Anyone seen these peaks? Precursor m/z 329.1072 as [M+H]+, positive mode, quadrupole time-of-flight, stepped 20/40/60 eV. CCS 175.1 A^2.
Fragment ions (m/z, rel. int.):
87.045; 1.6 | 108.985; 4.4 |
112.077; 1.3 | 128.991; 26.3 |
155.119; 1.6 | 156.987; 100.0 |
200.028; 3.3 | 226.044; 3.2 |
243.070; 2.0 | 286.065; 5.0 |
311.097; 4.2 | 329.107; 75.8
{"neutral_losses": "H2O (water) to 311.097", "formula": "C15H18ClFN2O3", "groups": "carboxylic acid, amide, tertiary amine, benzene ring, piperazine, aryl fluoride, aryl chloride", "smiles": "O=C(O)CCCN1CCN(C(=O)c2ccc(F)cc2Cl)CC1", "name": "4-[4-(2-chloro-4-fluorobenzoyl)piperazin-1-yl]butanoic acid"}
